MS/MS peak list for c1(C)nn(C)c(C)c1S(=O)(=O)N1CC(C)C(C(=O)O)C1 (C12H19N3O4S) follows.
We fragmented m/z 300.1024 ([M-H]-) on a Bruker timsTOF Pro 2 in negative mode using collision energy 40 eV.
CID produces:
big peaks [over 30%] | 173.039 [C6H9N2O2S-] 188.050 [C6H10N3O2S-] 256.113 [C11H18N3O2S-] 109.077 [C6H9N2-]
small peaks [up to 5%] | 200.050 [C7H10N3O2S-] 202.066 [C7H12N3O2S-] 77.966 [NO2S-]
CCS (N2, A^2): 162.6
